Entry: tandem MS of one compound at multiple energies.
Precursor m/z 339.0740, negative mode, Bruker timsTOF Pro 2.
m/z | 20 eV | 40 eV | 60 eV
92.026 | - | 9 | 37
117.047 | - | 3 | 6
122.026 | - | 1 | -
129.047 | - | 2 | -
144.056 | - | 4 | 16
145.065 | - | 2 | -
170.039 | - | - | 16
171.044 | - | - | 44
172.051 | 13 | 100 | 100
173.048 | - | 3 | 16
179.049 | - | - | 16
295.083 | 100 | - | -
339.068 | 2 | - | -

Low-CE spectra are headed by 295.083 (C15H11N4O3-); high-CE spectra are headed by 172.051 (C9H6N3O-).
Question: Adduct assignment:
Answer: [M-H]-
Question: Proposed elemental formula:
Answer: C16H12N4O5
Question: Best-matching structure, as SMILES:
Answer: Cc1ccc(NC(=O)c2cc(C(=O)O)cc([N+](=O)[O-])c2)c2[nH]ncc12
